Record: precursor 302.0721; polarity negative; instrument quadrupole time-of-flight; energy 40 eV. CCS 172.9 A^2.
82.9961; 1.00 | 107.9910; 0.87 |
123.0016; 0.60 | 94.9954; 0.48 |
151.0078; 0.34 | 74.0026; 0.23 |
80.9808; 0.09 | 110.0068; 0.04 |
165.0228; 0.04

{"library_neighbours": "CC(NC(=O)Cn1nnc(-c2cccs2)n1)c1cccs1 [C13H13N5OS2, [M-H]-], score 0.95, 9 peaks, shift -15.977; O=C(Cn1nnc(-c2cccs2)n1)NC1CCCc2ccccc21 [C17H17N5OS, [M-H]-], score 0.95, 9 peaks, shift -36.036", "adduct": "[M-H]-", "formula": "C13H13N5O2S", "groups": "amide, furan, thiophene", "smiles": "c1(C(C)NC(=O)Cn2nnc(-c3cccs3)n2)ccco1"}
